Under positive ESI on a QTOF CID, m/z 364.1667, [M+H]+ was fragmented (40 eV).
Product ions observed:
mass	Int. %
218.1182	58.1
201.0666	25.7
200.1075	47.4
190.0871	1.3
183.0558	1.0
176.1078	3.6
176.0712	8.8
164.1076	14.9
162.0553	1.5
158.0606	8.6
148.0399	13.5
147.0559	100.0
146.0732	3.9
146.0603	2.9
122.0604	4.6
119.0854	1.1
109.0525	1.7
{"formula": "C21H21N3O3", "smiles": "CC1(C)Cc2cccc(NC(=O)CCn3cnc4ccccc4c3=O)c2O1"}
